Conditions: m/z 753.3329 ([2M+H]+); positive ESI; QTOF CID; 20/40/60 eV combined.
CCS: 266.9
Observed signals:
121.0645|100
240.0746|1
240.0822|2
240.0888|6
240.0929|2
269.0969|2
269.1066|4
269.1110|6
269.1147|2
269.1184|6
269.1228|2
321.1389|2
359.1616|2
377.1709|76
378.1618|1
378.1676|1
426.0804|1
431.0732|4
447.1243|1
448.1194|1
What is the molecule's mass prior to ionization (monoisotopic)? 376.1634. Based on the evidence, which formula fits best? C19H24N2O6. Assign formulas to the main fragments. 377.1709 C19H25N2O6+; 240.0888 C11H14NO5+; 121.0645 C8H9O+. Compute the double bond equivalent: 9. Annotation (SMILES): COc1ccc(CN2CC(C(=O)N3CCOC(CC(=O)O)C3)CC2=O)cc1.
